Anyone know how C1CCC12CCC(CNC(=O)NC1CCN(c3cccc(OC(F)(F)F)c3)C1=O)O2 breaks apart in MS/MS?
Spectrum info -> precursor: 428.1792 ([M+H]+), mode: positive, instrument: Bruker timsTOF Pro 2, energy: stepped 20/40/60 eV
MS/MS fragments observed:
> 30 % at m/z 428.1796 [C20H25F3N3O4+] 79.0543 [C6H7+] 107.0858 [C8H11+].
5–30 % at m/z 410.1688 [C20H23F3N3O3+] 127.0508 190.0481 [C8H7F3NO+] 304.0908 [C12H13F3N3O3+] 91.0544 [C7H7+] 77.0387 [C6H5+] 261.0850 [C11H12F3N2O2+] 259.0690 [C11H10F3N2O2+] 105.0701 [C8H9+] 124.1126 [C8H14N+] 251.1399.
≤ 5 % at m/z 99.0191 [C3H3N2O2+] 287.0641 [C12H10F3N2O3+].
